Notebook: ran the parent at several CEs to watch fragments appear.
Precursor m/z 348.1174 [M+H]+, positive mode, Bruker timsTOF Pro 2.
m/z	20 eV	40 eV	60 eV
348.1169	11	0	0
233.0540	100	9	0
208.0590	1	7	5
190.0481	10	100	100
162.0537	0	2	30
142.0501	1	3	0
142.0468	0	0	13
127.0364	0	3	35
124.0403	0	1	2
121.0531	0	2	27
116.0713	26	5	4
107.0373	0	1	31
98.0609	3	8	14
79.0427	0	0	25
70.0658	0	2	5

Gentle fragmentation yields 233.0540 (C9H8F3N2O2+) as the main ion, while stronger fragmentation makes 190.0481 (C8H7F3NO+) the main ion.
{"fragments": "233.0540 C9H8F3N2O2+, 190.0481 C8H7F3NO+, 162.0537 C7H7F3N+, 142.0468 C7H6F2N+, 116.0713 C5H10NO2+, 98.0609 C5H8NO+", "formula": "C14H16F3N3O4", "smiles": "O=C(O)C1CCN(C(=O)NCc2cccc(OCC(F)(F)F)n2)C1"}
